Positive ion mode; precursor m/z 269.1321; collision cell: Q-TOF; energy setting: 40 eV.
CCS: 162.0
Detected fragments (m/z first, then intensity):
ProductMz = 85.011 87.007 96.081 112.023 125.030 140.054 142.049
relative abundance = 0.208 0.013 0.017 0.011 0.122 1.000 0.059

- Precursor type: [M+H]+
- Formula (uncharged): C13H20N2O2S
- Write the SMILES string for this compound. CCc1nc(C(C)NC(=O)C2(O)CCCC2)cs1
- Name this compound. N-[1-(2-ethyl-1,3-thiazol-4-yl)ethyl]-1-hydroxycyclopentane-1-carboxamide
